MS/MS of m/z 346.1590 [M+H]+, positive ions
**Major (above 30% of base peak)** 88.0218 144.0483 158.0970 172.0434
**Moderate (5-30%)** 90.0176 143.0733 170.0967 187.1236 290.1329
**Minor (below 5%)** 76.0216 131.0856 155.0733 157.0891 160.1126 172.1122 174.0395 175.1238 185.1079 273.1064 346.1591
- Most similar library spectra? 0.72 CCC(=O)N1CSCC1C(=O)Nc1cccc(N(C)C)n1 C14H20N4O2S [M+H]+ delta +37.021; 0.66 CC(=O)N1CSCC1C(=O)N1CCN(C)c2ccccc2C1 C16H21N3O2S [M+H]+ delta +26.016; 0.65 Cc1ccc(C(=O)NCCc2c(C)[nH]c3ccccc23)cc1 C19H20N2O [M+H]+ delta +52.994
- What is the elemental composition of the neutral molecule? C18H23N3O2S
- Substructure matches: amide, thioether, benzene ring, indole
- SMILES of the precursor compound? CCC(=O)N1CSCC1C(=O)NCCc1c[nH]c2cc(C)ccc12
- Instrument: Bruker timsTOF Pro 2
- Collision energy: 20/40/60 eV combined
- CCS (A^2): 176.2
